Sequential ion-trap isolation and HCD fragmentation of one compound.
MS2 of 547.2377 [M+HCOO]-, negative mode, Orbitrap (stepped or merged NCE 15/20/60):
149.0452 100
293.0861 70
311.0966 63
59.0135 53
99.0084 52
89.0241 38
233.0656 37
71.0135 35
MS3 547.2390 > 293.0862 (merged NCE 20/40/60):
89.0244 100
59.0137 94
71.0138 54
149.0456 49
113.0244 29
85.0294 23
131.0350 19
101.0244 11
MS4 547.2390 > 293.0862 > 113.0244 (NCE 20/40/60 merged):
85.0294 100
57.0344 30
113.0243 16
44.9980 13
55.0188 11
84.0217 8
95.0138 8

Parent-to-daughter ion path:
C25H39O13- -(C14H22O4)-> C11H17O9- -(C6H12O6)-> C5H5O3-
{"formula": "C24H38O11", "class": "Fatty acyl glycosides", "name": "Salvionoside B", "smiles": "CC1=CC(=O)CC(C)(C)C1C=CC(C)OC1OC(CO)C(O)C(O)C1OC1OCC(O)(CO)C1O", "reported_from": "Trifolium alexandrinum"}
